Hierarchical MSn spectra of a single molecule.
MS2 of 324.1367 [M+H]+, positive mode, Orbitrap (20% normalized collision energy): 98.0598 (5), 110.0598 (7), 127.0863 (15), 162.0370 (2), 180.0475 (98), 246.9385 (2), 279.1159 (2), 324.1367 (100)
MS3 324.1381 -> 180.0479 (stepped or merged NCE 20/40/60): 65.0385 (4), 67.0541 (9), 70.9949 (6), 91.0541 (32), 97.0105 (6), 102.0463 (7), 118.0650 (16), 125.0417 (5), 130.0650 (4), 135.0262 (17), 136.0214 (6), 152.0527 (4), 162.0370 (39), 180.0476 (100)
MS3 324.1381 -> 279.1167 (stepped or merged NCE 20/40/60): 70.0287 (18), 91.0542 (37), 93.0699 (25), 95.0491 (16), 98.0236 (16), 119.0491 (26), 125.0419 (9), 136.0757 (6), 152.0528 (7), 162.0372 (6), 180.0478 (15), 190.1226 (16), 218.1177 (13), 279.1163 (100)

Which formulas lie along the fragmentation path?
C15H22N3O3S+ -(C6H12N2O2)-> C9H10NOS+
C15H22N3O3S+ -(CH3NO)-> C14H19N2O2S+
1. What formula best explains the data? C15H21N3O3S
2. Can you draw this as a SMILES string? NC(=O)C1(O)CCN(C(=O)c2scnc2C2CCCC2)CC1
